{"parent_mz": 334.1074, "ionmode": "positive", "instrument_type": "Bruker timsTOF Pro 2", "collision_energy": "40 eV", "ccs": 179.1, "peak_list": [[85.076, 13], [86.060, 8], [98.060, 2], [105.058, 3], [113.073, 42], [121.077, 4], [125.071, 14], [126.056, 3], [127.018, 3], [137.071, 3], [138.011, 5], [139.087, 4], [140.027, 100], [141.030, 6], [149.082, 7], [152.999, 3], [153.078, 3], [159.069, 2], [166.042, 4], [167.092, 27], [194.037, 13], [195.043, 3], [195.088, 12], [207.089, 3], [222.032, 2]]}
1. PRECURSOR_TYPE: [M+H]+
2. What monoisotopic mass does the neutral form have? 333.0993
3. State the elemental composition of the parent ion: C15H17ClN5O2+
4. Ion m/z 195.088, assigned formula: C8H11N4O2+
5. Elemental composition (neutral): C15H16ClN5O2
6. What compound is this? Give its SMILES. C1(=O)CC(C(=O)Nc2nnn(C)c2C)CN1c1ccc(Cl)cc1
